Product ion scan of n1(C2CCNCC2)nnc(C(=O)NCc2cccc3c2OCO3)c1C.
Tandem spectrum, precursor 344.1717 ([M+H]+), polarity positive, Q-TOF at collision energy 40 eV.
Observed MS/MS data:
77.0386 (6, C6H5+), 82.0649 (32, C5H8N+), 84.0807 (70, C5H10N+), 108.0811 (17, C7H10N+), 135.0445 (100, C8H7O2+), 136.0763 (31, C8H10NO+), 137.1079 (6), 153.1268 (24)
Ion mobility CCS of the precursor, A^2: 196.2
